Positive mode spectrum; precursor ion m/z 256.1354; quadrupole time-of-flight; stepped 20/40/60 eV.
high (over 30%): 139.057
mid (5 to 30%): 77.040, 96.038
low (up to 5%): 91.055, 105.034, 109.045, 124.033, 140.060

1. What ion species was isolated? [M+H]+
2. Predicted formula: C13H18FNO3
3. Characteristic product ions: 109.045 = fluorobenzyl
4. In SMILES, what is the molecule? CCN(Cc1ccc(OC)c(F)c1)C(=O)COC
